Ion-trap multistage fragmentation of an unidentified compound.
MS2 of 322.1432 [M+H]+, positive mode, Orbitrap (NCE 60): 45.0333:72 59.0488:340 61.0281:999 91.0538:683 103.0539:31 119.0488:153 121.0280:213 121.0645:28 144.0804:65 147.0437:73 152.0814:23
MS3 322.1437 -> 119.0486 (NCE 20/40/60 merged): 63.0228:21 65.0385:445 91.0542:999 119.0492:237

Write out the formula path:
C20H20NO3+ -(C12H13NO2)-> C8H7O+
{"formula": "C20H19NO3", "smiles": "COCCOc1ccccc1C(=O)Nc1cccc2ccccc12", "name": "2-(2-methoxyethoxy)-N-(1-naphthyl)benzamide"}
